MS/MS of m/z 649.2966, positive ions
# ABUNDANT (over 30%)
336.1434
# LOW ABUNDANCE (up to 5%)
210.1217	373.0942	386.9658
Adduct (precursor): [2M+Na]+. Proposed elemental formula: C16H19N5O2. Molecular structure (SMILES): Cc1ccc(CNC(=O)C2CC(O)CN2c2ccncn2)nc1. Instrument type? Bruker timsTOF Pro 2. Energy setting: 20 eV.
